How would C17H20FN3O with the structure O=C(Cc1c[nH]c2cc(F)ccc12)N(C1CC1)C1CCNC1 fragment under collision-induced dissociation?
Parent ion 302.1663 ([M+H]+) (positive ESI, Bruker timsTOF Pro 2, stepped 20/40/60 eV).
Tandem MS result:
mz 302.167 abund 67 "C17H21FN3O+"
mz 176.051 abund 12 "C10H7FNO+"
mz 148.056 abund 100 "C9H7FN+"
mz 128.050 abund 8
mz 127.124 abund 31 "C7H15N2+"
mz 110.097 abund 15 "C7H12N+"
mz 101.039 abund 8
mz 68.050 abund 10 "C4H6N+"
